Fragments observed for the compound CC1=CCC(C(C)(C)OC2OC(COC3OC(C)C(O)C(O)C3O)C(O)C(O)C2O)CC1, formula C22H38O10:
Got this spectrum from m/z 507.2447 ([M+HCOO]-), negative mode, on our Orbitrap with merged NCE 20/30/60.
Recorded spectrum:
44.9979 (37%), 59.0135 (42%), 71.0136 (46%), 85.0292 (27%), 101.0243 (32%)
161.0457 (64%), 315.1797 (100%), 461.2373 (97%)
